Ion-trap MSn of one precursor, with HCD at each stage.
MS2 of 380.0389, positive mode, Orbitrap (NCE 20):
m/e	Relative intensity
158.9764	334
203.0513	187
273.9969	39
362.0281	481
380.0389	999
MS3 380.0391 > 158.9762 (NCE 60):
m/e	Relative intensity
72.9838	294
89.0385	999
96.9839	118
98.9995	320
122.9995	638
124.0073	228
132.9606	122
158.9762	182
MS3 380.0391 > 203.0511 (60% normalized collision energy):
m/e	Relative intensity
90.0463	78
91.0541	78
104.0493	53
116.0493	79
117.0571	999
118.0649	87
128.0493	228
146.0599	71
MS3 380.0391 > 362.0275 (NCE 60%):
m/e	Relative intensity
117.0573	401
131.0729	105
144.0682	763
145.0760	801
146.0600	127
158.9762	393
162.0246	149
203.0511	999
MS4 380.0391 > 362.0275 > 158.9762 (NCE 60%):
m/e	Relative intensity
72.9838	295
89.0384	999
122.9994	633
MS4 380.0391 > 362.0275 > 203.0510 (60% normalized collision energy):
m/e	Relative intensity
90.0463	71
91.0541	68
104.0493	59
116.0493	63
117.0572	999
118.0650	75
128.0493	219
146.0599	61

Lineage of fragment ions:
C17H16Cl2N3OS+ -(C10H11N3OS)-> C7H5Cl2+
C17H16Cl2N3OS+ -(C7H7Cl2O)-> C10H9N3S+
C17H16Cl2N3OS+ -(H2O)-> C17H14Cl2N3S+ -(C10H9N3S)-> C7H5Cl2+
C17H16Cl2N3OS+ -(H2O)-> C17H14Cl2N3S+ -(C7H5Cl2)-> C10H9N3S+
ADDUCT	[M+H]+
FORMULA	C17H15Cl2N3OS
SMILES	Cn1c(SCc2c(Cl)cccc2Cl)nnc1C(O)c1ccccc1
